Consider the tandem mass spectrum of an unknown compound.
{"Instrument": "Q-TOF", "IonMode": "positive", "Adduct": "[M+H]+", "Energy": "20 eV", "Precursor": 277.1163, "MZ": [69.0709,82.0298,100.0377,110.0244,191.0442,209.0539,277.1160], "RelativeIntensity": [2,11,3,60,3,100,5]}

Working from [M+H]+: M = 277.1163 - 1.0073 = 276.1090 Da.
Elemental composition C12H15F3N2O2 (+1.7 ppm, RDBE 5), picked from 22 formulas within 10 ppm.
Which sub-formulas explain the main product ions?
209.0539 C7H8F3N2O2+, loss of C5H8
110.0244 C5H4NO2+, loss of C7H12F3N
100.0377 C2H5F3N+, loss of C10H11NO2
Interpreted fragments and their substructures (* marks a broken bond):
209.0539 *N(CC(F)(F)F)C(=O)Cc1ccon1
110.0244 *C(=O)Cc1ccon1
100.0377 *N(*)CC(F)(F)F
Spectrum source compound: CC(C1CC1)N(CC(F)(F)F)C(=O)Cc1ccon1, C12H15F3N2O2.
Positional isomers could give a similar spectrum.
